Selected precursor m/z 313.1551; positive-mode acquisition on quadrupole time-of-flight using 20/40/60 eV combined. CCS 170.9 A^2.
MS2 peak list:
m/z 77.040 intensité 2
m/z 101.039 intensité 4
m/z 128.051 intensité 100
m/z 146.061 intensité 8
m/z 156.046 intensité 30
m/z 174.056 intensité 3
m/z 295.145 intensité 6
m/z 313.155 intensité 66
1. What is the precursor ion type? [M+H]+
2. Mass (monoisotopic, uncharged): 312.1474
3. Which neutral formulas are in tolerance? C10H22ClFN6O2 (+0.5 ppm), C18H20N2O3 (+1.4 ppm), C16H25O4P (-3.9 ppm), C11H25FN4OS2 (+7.8 ppm); 37 CHNOPSFCl formulas within 10 ppm
4. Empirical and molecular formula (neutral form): C18H20N2O3
5. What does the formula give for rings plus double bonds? 10
6. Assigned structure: O=C(O)CCC1CCCN(C(=O)c2cc3ccccc3cn2)C1
